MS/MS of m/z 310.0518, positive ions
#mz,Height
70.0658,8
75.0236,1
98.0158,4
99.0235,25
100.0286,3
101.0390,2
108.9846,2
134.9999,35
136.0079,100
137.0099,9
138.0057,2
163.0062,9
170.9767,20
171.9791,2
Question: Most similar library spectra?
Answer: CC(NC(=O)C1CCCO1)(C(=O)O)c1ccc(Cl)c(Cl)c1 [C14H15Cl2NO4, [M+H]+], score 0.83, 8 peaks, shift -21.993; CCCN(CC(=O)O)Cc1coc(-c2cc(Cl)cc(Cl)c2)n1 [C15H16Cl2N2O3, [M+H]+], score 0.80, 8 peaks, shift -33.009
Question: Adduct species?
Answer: [M+H]+
Question: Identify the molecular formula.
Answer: C14H13Cl2N3O
Question: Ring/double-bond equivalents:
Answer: 9
Question: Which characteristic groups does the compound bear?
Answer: primary amine; benzene ring; aryl chloride
Question: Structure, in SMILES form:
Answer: NC1(c2noc(C=Cc3cc(Cl)ccc3Cl)n2)CCC1
Question: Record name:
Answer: 1-{5-[2-(2,5-dichlorophenyl)ethenyl]-1,2,4-oxadiazol-3-yl}cyclobutan-1-amine
Question: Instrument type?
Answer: Bruker timsTOF Pro 2
Question: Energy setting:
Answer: 60 eV
Question: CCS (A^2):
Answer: 184.2
